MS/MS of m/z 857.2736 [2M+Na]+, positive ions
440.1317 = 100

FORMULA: C20H18F3N5O2
PRECURSOR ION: C40H36F6N10NaO4+
INSTRUMENT: Bruker timsTOF Pro 2
COLLISION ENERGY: 20/40/60 eV combined
CCS: 283.9
